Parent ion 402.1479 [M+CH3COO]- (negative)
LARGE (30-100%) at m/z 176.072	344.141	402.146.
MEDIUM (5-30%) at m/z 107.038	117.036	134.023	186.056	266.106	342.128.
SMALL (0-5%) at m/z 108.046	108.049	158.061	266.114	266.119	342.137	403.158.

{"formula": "C18H21N3O2S", "neutral_losses": "C2H4O2 (acetic acid from the adduct) to 342.128", "rdbe": "10", "smiles": "c12ccccc1c(CN(C)C)c(C(=O)NC(C)c1nc(C)cs1)o2", "instrument": "Bruker timsTOF Pro 2", "collision_energy": "stepped 20/40/60 eV", "ccs": "213.6"}
